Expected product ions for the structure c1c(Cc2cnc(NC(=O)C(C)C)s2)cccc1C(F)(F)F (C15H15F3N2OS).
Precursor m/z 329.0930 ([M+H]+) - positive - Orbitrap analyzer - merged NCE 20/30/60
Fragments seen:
#ProductMz	I
259.0509	1000
329.0915	739
159.0413	317
205.0428	160
43.0541	23
164.0405	23
